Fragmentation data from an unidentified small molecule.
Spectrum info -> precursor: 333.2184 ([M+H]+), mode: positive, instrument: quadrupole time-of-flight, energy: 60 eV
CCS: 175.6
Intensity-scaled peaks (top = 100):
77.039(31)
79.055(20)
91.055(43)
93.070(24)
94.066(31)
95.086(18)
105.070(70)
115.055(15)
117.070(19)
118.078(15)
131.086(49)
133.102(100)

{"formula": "C19H28N2O3", "smiles": "c1(C)cccc(C)c1CCNC(=O)NC1CCOC2(CCOC2)C1", "name": "1-[2-(2,6-dimethylphenyl)ethyl]-3-{2,6-dioxaspiro[4.5]decan-9-yl}urea"}
